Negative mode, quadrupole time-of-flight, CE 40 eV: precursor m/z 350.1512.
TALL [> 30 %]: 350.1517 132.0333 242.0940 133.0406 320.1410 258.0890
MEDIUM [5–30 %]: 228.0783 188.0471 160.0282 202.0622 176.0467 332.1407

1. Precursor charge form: [M-H]-
2. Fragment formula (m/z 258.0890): C13H12N3O3-
3. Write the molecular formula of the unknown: C20H21N3O3
4. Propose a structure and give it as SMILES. O=C(c1ccc2[nH]c(=O)[nH]c2c1)N1CCCC1(CO)Cc1ccccc1
